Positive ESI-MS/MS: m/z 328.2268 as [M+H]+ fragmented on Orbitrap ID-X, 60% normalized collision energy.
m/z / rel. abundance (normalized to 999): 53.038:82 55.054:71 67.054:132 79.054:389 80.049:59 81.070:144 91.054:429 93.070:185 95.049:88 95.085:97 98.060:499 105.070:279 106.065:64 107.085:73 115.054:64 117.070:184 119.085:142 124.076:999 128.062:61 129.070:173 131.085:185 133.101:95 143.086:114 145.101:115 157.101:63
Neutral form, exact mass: 327.2198
Identify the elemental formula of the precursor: C21H30NO2+
Key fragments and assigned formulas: 124.076 C7H10NO+; 98.060 C5H8NO+; 91.054 C7H7+
m/z 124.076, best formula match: C7H10NO+
Which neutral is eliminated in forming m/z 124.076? C14H20O
Which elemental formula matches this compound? C21H29NO2
Rings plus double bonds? 8
Structural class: Estrane steroids
Predicted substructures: alcohol; alkyne; steroid-type tetracycle
Output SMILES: C1CC2C(CCC3(CC)C2CCC3(O)C#C)C2CCC(=NO)C=C12
Name: Norelgestromin
